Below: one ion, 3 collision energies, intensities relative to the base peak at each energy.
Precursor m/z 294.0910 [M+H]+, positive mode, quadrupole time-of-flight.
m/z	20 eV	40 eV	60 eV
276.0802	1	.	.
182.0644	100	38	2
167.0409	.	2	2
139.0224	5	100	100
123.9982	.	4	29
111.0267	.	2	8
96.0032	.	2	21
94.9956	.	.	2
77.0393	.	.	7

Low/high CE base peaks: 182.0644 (C9H12NOS+) / 139.0224 (C7H7OS+).
FRAGMENTS: 182.0644 C9H12NOS+; 139.0224 C7H7OS+; 96.0032 C5H4S+
FORMULA: C13H15N3O3S
NAME: 1-{2-[(5-ethylthiophen-2-yl)formamido]ethyl}-1H-imidazole-4-carboxylic acid
SMILES: C(=O)(NCCn1cnc(C(=O)O)c1)c1ccc(CC)s1
